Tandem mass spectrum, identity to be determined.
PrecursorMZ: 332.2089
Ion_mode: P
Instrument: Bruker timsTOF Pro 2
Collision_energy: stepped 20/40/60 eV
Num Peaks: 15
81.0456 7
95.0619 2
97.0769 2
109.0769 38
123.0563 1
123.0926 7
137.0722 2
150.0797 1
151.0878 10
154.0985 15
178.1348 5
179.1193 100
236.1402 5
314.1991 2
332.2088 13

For [M+H]+ the neutral molecule weighs 332.2089 - 1.0073 = 331.2016.
17 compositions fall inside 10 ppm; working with C17H25N5O2 (+2.4 ppm; RDBE 8).
Assign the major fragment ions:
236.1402 C12H18N3O2+, loss of C5H8N2
179.1193 C10H15N2O+, loss of C7H11N3O
154.0985 C7H12N3O+, loss of C10H14N2O
151.0878 C8H11N2O+, loss of C9H15N3O
123.0926 C7H11N2+, loss of C10H15N3O2
109.0769 C6H9N2+, loss of C11H17N3O2
81.0456 C4H5N2+, loss of C13H21N3O2
Explained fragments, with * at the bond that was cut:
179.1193 *C1CCCOC1c1cnn(CC)c1
154.0985 *NC(=O)Cn1nc(C)cc1C
109.0769 *Cn1nc(C)cc1C
Spectrum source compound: CCn1cc(C2OCCCC2NC(=O)Cn2nc(C)cc2C)cn1, C17H25N5O2.
